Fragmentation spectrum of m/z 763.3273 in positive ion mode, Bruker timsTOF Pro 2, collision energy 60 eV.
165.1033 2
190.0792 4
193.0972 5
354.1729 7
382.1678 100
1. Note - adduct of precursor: [2M+H]+
2. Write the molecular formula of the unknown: C20H20FN5O2
3. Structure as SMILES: Fc1ccccc1Cc1nnc2n1CCN(C(=O)c1onc3c1CCCC3)C2
